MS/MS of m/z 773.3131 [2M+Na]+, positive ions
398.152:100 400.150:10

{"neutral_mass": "375.1617", "formula": "C19H25N3O3S", "instrument": "Bruker timsTOF Pro 2", "collision_energy": "40 eV", "ccs": "263.9"}
